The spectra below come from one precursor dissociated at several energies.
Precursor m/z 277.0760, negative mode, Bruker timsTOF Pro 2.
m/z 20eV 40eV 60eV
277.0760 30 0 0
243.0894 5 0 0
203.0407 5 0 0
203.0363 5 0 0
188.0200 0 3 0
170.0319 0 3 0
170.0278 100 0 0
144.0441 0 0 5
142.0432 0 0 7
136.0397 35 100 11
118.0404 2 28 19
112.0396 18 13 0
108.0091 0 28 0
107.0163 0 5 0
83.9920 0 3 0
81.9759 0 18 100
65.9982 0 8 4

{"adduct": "[M-H]-", "fragments": "170.0278 C7H8NO2S-", "formula": "C12H14N4O2S", "smiles": "c1nccnc1NCc1nc(C(=O)OCC)c(C)s1"}
